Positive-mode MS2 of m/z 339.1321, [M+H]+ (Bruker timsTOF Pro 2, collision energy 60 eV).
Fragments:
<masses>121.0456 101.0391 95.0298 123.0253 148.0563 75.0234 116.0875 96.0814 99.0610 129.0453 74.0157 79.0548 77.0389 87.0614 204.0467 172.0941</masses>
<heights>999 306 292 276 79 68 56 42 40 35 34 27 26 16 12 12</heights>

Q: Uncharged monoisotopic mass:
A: 338.1242
Q: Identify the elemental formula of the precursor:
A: C17H18F3N2O2+
Q: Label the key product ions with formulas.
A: 148.0563 C6H8F2NO+, 116.0875 C6H11FN+, 99.0610 C6H8F+, 96.0814 C6H10N+, 75.0234 C6H3+
Q: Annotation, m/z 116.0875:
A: C6H11FN+
Q: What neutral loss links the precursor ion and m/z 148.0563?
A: C11H10FNO
Q: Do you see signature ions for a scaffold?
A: 77.0389 = phenyl
Q: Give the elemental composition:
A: C17H17F3N2O2
Q: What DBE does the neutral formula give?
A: 9
Q: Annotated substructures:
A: amide; benzene ring; piperidine; aryl fluoride
Q: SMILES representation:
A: CC1CN(C(=O)Cc2coc(-c3ccc(F)cc3)n2)CCC1(F)F
Q: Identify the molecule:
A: 1-(4,4-difluoro-3-methylpiperidin-1-yl)-2-[2-(4-fluorophenyl)-1,3-oxazol-4-yl]ethan-1-one
